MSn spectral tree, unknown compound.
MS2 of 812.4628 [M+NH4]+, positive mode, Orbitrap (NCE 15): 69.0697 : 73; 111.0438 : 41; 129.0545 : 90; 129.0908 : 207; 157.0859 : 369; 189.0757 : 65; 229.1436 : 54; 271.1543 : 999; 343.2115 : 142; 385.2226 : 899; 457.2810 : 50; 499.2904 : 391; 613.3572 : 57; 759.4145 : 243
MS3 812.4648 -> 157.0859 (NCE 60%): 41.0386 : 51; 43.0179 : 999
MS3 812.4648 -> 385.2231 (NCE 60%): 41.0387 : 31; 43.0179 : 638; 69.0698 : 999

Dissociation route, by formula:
C38H70NO17+ -(C30H57NO14)-> C8H13O3+
C38H70NO17+ -(C18H37NO10)-> C20H33O7+
Formula: C38H66O17
Class: Hexacarboxylic acids and derivatives
Smiles: CCC(C)C(OC(C)=O)C(=O)OC(C(=O)OC(C(=O)OC(C(=O)OC(C(=O)OCC(O)C(O)C(O)C(O)CO)C(C)CC)C(C)CC)C(C)CC)C(C)CC
